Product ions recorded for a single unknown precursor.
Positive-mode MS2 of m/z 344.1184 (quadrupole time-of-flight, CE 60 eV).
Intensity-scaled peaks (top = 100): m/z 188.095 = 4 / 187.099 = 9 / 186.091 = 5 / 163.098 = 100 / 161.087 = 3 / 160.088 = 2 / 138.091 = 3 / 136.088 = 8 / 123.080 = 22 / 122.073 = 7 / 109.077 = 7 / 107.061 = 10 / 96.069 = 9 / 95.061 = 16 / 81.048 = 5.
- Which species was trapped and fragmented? [M+H]+
- Formula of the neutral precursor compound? C16H17N5O2S
- Best-matching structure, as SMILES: Cc1cc(C)nc(-n2nc(C)cc2NS(=O)(=O)c2ccccc2)n1
